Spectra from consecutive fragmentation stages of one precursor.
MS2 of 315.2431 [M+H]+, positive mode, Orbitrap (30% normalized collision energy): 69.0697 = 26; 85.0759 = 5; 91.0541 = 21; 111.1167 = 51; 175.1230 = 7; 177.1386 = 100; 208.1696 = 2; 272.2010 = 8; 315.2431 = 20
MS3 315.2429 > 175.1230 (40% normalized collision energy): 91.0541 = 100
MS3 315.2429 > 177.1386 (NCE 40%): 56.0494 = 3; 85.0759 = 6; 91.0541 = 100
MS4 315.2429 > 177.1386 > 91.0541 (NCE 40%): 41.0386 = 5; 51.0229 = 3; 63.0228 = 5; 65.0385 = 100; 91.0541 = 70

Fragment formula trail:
C20H31N2O+ -(C9H16O)-> C11H15N2+
C20H31N2O+ -(C9H14O)-> C11H17N2+ -(C4H10N2)-> C7H7+
- Deduce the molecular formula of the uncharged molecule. C20H30N2O
- Structure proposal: CCC1CCC(C(=O)N2CCN(Cc3ccccc3)CC2)CC1
